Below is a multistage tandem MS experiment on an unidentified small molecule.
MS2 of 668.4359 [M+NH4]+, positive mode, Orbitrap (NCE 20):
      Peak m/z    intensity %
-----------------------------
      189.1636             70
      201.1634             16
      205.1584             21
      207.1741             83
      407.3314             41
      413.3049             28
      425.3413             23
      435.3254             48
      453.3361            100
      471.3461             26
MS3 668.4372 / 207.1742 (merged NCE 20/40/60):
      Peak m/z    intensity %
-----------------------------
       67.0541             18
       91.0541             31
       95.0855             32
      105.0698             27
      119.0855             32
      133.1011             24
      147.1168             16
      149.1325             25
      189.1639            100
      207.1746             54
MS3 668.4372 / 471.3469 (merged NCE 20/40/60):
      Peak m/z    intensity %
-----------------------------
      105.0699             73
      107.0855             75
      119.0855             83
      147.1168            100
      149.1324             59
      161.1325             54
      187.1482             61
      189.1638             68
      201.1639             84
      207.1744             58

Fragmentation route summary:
C36H62NO10+, minus C22H39NO9 gives C14H23O+
C36H62NO10+, minus C6H15NO6 gives C30H47O4+
{"formula": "C36H58O10", "class": "Prenol lipids / Terpene glycosides", "smiles": "C12(C(=O)OC3OC(CO)C(O)C(O)C3O)CCC(C)C(C)(O)C1C1=CCC3C4(C)CCC(O)C(C)(CO)C4CCC3(C)C1(C)CC2", "name": "Pedunculoside"}
